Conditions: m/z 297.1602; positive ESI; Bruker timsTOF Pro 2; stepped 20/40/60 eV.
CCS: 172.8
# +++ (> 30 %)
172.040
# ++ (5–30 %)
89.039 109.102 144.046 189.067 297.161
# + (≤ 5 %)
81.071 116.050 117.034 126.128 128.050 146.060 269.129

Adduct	[M+H]+
Neutral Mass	296.1525
Precursor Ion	C18H21N2O2+
Fragments	189.067 C10H9N2O2+, 172.040 C10H6NO2+, 144.046 C9H6NO+, 128.050 C9H6N+, 109.102 C8H13+
Formula	C18H20N2O2
Rdbe	10
Groups	amide; benzene ring; pyridine
Smiles	O=C(NCC1(C2CC2)CCC1)c1c[nH]c(=O)c2ccccc12
